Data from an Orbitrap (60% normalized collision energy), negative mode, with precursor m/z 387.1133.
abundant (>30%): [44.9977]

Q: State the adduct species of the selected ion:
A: [M+HCOO]-
Q: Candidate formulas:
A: C11H17F3N4O5 (0.0 ppm), C17H18N4O2S (+0.1 ppm), C13H21ClF2N2O4 (-2.0 ppm); 36 CHNOPSFCl formulas within 5 ppm
Q: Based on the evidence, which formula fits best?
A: C17H18N4O2S
Q: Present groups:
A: amide; benzene ring; thiophene
Q: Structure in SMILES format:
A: CC(C)Oc1ccc(C(=O)NCc2cn(-c3ccsc3)nn2)cc1
